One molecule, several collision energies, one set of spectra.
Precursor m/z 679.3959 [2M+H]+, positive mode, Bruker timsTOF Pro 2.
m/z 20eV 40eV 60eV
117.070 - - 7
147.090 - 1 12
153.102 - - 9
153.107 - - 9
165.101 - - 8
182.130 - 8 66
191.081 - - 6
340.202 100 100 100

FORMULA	C20H25N3O2
SMILES	Cn1cc(C2CN(C(=O)CCC=Cc3ccccc3)CC2CO)cn1
